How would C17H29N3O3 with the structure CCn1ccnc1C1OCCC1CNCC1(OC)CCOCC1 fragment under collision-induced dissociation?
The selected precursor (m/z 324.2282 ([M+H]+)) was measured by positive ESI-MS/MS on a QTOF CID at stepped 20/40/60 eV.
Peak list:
> 30 %: m/z 167.1185 179.1184 292.2026 324.2292
5–30 %: m/z 82.0652 96.0812 97.0650 109.0763 121.0765 126.0919 136.0999 137.1076 149.1078 165.1030 181.1339
≤ 5 %: m/z 81.0445 97.0771 133.0762 135.0920 151.0873
CCS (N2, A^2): 177.8
